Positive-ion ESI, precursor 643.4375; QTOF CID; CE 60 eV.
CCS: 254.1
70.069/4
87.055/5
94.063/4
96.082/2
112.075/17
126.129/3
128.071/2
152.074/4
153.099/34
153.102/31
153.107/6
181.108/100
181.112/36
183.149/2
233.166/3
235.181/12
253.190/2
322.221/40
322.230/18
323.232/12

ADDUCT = [2M+H]+
FORMULA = C16H27N5O2
PRECURSOR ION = C32H55N10O4+
FRAGMENTS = 181.108 C8H13N4O+; 153.102 C8H13N2O+; 112.075 C6H10NO+
RDBE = 6
SMILES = CC1CCC(NC(=O)CN2CCC(O)(Cn3ccnn3)C2)CC1
NAME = 2-{3-hydroxy-3-[(1H-1,2,3-triazol-1-yl)methyl]pyrrolidin-1-yl}-N-(4-methylcyclohexyl)acetamide
